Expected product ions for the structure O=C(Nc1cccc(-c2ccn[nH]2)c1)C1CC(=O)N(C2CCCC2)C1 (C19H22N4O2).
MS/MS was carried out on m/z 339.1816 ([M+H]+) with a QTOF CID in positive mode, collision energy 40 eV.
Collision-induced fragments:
strong (>30%): 98.097 160.087 242.093
medium (5-30%): 69.070 84.044 196.088 214.098 224.082
Ion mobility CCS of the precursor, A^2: 179.1
